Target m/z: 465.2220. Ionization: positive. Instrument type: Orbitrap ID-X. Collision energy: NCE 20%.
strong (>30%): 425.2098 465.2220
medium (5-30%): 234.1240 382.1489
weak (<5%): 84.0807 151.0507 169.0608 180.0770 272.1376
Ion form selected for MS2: [M+H]+
Identify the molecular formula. C22H27F3N6O2
Substructures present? amide, tertiary amine, pyridine, piperidine, piperazine, pyrazole, trifluoromethyl
Give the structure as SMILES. O=C(c1cc2n(n1)CCCO2)N1CCC(N2CCN(c3ccc(C(F)(F)F)cn3)CC2)CC1
